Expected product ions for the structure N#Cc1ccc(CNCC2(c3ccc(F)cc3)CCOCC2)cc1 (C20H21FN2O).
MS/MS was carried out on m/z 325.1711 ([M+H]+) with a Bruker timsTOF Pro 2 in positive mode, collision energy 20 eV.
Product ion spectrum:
109.0456 47 (C7H6F+), 116.0505 14, 123.0611 2 (C8H8F+)
133.0459 3 (C9H6F+), 133.0767 36, 147.0614 83 (C10H8F+)
149.0769 16 (C10H10F+), 160.0691 3 (C11H9F+), 163.0923 17 (C11H12F+)
175.0924 85 (C12H12F+), 193.1031 14 (C12H14FO+), 325.1716 100 (C20H22FN2O+)
